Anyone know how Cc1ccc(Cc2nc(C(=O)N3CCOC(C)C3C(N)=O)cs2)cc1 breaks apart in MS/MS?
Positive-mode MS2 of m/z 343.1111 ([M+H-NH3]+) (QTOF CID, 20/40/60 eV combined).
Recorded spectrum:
Tall [above 30% of base peak] at m/z 105.0706 [C8H9+]	216.0488 [C12H10NOS+]	315.1171 [C17H19N2O2S+].
Medium [5-30%] at m/z 147.0269	148.0349	235.1438	343.1104 [C18H19N2O3S+].
Short [below 5%] at m/z 188.0535 [C11H10NS+].
Collision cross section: 182.6
